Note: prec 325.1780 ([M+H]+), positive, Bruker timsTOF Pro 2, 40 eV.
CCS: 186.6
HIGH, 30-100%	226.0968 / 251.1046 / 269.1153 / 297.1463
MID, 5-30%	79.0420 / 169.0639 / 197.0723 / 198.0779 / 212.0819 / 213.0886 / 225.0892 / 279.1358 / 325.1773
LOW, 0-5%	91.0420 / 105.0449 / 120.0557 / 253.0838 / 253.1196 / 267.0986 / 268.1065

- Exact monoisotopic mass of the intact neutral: 324.1699
- Precursor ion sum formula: C17H21N6O+
- What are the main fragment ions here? 297.1463 C15H17N6O+, 269.1153 C13H13N6O+, 251.1046 C13H11N6+, 213.0886 C10H9N6+, 198.0779 C10H8N5+
- Which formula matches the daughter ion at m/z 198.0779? C10H8N5+
- What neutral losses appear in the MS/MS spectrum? C2H4 (ethylene) to 297.1463
- Chemical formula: C17H20N6O
- Total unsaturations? 11
- What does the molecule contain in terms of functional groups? aniline nitrogen, pyridine
- What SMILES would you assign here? CCOC1(CNc2ccc3nnc(-c4ccncc4)n3n2)CCC1
